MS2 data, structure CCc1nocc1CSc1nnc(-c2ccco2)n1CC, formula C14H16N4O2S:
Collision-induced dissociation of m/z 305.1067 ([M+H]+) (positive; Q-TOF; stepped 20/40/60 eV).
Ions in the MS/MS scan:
82.029 18 C4H4NO+
82.053 4
93.021 3
94.029 11 C5H4NO+
108.069 2
110.048 10
110.060 3 C6H8NO+
119.060 8
140.028 7 C5H6N3S+
141.035 4
166.044 12 C7H8N3S+
167.051 6
168.023 35 C6H6N3OS+
178.044 15 C8H8N3S+
194.039 3 C8H8N3OS+
195.046 11
196.054 100 C8H10N3OS+
305.107 52 C14H17N4O2S+
